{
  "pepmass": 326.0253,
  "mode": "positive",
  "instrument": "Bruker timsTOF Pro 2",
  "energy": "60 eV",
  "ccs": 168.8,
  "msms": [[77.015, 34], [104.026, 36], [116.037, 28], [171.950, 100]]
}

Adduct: [M+H]+
Formula: C11H12BrN5O2
Smiles: C(C)(CO)NC(=O)c1ccc(-n2cc(Br)cn2)nn1
